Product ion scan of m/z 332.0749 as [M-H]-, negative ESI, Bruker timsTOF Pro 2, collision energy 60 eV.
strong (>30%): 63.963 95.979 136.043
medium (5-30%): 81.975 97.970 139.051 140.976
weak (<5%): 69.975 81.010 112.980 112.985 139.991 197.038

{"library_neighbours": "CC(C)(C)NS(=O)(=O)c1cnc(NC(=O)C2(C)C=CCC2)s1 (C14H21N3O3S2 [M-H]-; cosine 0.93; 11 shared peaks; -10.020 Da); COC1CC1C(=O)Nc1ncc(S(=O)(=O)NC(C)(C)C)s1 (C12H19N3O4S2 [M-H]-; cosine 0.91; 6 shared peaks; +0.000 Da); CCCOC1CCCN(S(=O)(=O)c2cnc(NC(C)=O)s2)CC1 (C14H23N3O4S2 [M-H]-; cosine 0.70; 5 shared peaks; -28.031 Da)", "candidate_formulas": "C12H17ClFN5OS (-1.4 ppm), C12H19N3O4S2 (+1.4 ppm), C10H22ClFN3O2PS (-6.3 ppm), C11H12N9O2P (-8.9 ppm), C23H11NO2 (+9.6 ppm); 76 CHNOPSFCl formulas within 10 ppm", "formula": "C12H19N3O4S2", "fragments": "136.043 C4H10NO2S-; 95.979 C3N2S-; 81.975 C3NS-; 63.963 O2S-", "groups": "amide, sulfonamide, thiazole", "smiles": "CC(C)(C)NS(=O)(=O)c1cnc(NC(=O)C2CCCO2)s1"}
